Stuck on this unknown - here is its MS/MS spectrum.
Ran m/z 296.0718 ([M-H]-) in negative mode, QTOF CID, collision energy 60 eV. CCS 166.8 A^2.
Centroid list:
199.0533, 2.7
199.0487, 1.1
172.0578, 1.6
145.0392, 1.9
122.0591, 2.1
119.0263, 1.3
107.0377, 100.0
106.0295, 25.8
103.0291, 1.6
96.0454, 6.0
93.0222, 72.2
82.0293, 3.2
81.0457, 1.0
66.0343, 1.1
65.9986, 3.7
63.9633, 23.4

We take [M-H]-, so the intact neutral weighs 296.0718 + 1.0073 = 297.0791 Da.
Candidate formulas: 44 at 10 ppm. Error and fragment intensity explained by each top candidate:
C9H16FN3O5S -1.3 ppm, 99%
C10H9F2N7O2 +1.7 ppm, 91%
C12H15N3O4S +2.5 ppm, 100%
C10H20NO5PS -3.0 ppm, 100%
C7H16ClN7O2S +5.4 ppm, 99%
Tied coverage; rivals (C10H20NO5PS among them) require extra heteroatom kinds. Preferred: C12H15N3O4S, +2.5 ppm, RDBE 7.
Which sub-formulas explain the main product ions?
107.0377 C6H5NO-, loss of C6H9N2O3S
106.0295 C6H4NO-, loss of C6H10N2O3S
96.0454 C5H6NO-, loss of C7H8N2O3S
93.0222 C5H3NO-, loss of C7H11N2O3S
82.0293 C4H4NO-, loss of C8H10N2O3S
63.9633 O2S-, loss of C12H14N3O2
Which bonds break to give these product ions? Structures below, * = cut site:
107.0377 *c1ccnc(OC)c1
106.0295 *c1ccnc(OC)c1
96.0454 *c1c(C)noc1C
93.0222 *Oc1cc(*)ccn1
All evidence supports C12H15N3O4S with the connectivity COc1cc(CNS(=O)(=O)c2c(C)noc2C)ccn1.
